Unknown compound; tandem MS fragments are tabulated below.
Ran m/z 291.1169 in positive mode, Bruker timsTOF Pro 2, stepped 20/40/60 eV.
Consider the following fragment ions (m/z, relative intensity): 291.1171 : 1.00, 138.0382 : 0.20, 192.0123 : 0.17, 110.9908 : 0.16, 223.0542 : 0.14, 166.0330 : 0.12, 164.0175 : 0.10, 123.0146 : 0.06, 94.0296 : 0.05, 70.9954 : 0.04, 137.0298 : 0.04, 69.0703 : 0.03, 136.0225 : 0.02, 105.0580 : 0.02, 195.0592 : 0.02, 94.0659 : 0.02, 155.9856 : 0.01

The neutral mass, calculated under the [M+H]+ assumption, is 291.1169 - 1.0073 = 290.1096 Da.
Elemental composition C15H18N2O2S (+2.5 ppm, RDBE 8), picked from 37 formulas within 10 ppm.
Assigned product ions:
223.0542 C10H11N2O2S+, loss of C5H8
192.0123 C9H6NO2S+, loss of C6H13N
166.0330 C8H8NOS+, loss of C7H11NO
164.0175 C8H6NOS+, loss of C7H13NO
138.0382 C7H8NS+, loss of C8H11NO2
137.0298 C7H7NS+, loss of C8H12NO2
123.0146 C6H5NS+, loss of C9H14NO2
110.9908 C5H3OS+, loss of C10H16N2O
Interpreted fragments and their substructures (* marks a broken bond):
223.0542 *N(C)C(=O)c1nc(-c2ccco2)sc1C
192.0123 *C(=O)c1nc(-c2ccco2)sc1C
166.0330 *c1nc(-c2ccco2)sc1C
164.0175 *c1nc(-c2ccco2)sc1C
What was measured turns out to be Cc1sc(-c2ccco2)nc1C(=O)N(C)C1CCCC1, i.e. C15H18N2O2S.
